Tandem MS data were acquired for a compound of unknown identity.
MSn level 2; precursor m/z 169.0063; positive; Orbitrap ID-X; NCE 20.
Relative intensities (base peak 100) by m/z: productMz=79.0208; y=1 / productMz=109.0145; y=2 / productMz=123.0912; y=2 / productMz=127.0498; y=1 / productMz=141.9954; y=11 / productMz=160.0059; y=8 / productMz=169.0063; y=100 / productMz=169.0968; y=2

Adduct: [M+H]+
Formula: C6H4N2O2S
Rdbe: 6
Smiles: O=C(O)c1csc2cncn12
